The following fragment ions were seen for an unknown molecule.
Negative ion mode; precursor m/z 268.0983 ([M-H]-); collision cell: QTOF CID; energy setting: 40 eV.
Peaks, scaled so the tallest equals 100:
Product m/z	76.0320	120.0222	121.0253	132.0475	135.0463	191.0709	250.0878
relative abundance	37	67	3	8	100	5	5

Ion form [M-H]-; neutral M computed as 268.0983 + 1.0073 = 269.1056.
10 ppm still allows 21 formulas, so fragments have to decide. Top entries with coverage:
C7H17FN5O3P +1.0 ppm, 100%
C9H15N7OS -1.1 ppm, 99%
C16H15NO3 +1.4 ppm, 99%
Candidate C16H15NO3 preferred (+1.4 ppm, RDBE 10); candidates such as C7H17FN5O3P achieve the same coverage only with more heteroatom kinds.
Candidate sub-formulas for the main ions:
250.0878 C16H12NO2-, loss of water (H2O)
135.0463 C8H7O2-, loss of C8H7NO
132.0475 C8H6NO-, loss of C8H8O2
120.0222 C7H4O2-, loss of C9H10NO
76.0320 C6H4-, loss of C10H10NO3
Fragment-to-structure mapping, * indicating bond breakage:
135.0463 *c1ccc(C(=O)OC)cc1
132.0475 *C(=O)Nc1ccccc1C
120.0222 *OC(=O)c1ccc(*)cc1
Answer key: methyl 4-[(2-methylphenyl)carbamoyl]benzoate (C16H15NO3); SMILES C(=O)(Nc1ccccc1C)c1ccc(C(=O)OC)cc1
